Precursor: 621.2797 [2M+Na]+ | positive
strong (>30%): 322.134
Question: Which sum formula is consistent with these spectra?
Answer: C14H19F2N3O2
Question: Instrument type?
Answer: Bruker timsTOF Pro 2
Question: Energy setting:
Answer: 20/40/60 eV combined
Question: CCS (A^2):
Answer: 249.8
